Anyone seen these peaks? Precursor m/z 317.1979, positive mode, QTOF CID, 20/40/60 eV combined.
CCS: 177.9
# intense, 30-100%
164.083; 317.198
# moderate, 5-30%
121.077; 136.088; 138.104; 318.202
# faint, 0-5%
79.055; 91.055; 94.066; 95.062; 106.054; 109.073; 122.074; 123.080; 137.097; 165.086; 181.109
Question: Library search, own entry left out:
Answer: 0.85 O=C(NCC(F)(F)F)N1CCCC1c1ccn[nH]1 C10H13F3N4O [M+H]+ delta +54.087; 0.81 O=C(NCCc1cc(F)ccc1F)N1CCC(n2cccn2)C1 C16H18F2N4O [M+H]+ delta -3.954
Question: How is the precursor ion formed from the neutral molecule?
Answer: [M+H]+
Question: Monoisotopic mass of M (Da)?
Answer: 316.1899
Question: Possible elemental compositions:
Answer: C10H24N10S (0.0 ppm), C17H24N4O2 (+2.2 ppm), C10H21FN10O (+7.1 ppm), C15H23F3N4 (+9.9 ppm); 18 CHNOPSFCl formulas within 10 ppm
Question: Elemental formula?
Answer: C17H24N4O2
Question: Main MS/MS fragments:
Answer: 164.083 C8H10N3O+; 138.104 C7H12N3+; 137.097 C9H13O+; 136.088 C7H10N3+; 121.077 C7H9N2+
Question: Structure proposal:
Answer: CN(C)c1ccc(NC(=O)NC2C3CCOC3C23CCC3)nc1
